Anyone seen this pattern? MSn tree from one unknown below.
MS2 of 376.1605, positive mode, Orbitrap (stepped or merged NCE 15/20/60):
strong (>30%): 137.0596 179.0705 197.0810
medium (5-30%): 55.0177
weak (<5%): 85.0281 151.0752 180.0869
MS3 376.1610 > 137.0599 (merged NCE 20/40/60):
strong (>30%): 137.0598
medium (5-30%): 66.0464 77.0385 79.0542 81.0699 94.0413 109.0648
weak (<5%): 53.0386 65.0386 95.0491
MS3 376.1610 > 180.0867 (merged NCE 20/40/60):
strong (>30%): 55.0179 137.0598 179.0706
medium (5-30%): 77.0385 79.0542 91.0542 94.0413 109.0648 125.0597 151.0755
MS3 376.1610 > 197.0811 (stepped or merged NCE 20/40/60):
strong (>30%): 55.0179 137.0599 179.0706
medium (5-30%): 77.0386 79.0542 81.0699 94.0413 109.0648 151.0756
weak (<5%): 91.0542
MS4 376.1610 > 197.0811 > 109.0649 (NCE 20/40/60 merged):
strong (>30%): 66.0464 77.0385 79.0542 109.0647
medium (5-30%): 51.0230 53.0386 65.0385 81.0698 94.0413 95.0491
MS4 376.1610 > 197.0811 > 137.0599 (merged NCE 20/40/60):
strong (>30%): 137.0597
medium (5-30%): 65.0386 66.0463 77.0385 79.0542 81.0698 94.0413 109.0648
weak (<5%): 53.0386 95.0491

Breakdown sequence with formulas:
C16H26NO9+ -(C8H17NO7)-> C8H9O2+
C16H26NO9+ -(C6H13NO5)-> C10H13O4+ -(C3H4O3)-> C7H9O+
C16H26NO9+ -(C6H13NO5)-> C10H13O4+ -(C2H4O2)-> C8H9O2+
- How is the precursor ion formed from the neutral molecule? [M+NH4]+
- Empirical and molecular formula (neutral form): C16H22O9
- Classification: Organic oxygen compounds > Organooxygen compounds > Carbohydrates and carbohydrate conjugates
- Any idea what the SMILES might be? COc1ccc(CCC(=O)O)c(OC2OC(CO)C(O)C(O)C2O)c1
- Any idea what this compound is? 3-(2-Glucosyloxy-4-Methoxyphenyl)propanoic acid
